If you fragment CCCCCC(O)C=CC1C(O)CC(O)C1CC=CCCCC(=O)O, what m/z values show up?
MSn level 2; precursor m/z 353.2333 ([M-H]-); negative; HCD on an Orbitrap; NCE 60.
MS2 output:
LARGE, over 30%	41.003 [C2HO-]; 43.018 [C2H3O-]; 59.013 [C2H3O2-]; 69.034 [C4H5O-]; 71.013 [C3H3O2-]; 83.050 [C5H7O-]; 165.128 [C11H17O-]; 193.123 [C12H17O2-]
